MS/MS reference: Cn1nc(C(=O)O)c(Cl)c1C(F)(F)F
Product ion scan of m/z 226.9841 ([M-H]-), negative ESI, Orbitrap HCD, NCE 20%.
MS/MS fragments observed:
abundant [over 30%]: 182.9938 [C5H3ClF3N2-] | less abundant [5 to 30%]: 87.9955 100.0000 226.9845 [C6H3ClF3N2O2-] | low abundance [up to 5%]: 68.9953 [CF3-]
